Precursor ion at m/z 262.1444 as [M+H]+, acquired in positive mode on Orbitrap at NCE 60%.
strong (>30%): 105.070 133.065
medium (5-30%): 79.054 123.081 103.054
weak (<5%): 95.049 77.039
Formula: C15H19NO3
Smiles: Cc1cccc(C)c1C(=O)N1CCCC(C(=O)O)C1
